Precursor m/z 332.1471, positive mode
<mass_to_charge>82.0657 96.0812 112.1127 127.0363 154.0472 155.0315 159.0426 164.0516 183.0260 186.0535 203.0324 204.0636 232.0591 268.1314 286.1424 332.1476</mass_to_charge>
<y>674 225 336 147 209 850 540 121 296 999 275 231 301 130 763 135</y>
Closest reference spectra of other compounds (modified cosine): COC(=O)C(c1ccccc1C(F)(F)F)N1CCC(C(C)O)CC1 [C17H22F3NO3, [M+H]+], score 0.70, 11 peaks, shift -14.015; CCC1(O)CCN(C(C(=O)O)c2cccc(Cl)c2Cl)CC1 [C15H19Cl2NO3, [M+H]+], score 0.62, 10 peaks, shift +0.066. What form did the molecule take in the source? [M+H]+. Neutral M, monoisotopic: 331.1395. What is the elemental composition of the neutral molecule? C16H20F3NO3. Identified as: 2-(4-ethyl-4-hydroxypiperidin-1-yl)-2-[2-(trifluoromethyl)phenyl]acetic acid. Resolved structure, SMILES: c1ccc(C(C(=O)O)N2CCC(O)(CC)CC2)c(C(F)(F)F)c1. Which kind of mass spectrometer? Bruker timsTOF Pro 2. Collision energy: 40 eV. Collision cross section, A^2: 168.2.
